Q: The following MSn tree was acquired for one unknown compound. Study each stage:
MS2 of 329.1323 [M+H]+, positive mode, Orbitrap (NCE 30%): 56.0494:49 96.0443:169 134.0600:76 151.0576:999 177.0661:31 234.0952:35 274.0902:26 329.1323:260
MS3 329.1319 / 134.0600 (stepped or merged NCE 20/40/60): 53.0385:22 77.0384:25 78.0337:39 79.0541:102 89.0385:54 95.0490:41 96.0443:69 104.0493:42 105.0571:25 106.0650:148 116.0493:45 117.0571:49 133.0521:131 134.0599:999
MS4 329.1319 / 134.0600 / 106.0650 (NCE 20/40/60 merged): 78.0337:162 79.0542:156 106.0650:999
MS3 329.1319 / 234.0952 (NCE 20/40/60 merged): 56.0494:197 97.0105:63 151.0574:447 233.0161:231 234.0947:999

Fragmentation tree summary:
C18H21N2O2S+, minus C10H13NOS gives C8H8NO+, minus CO gives C7H8N+
C18H21N2O2S+, minus C5H5NO gives C13H16NOS+
1. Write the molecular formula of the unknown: C18H20N2O2S
2. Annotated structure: O=C(N1CC(Oc2cccnc2)C1)C1(c2cccs2)CCCC1
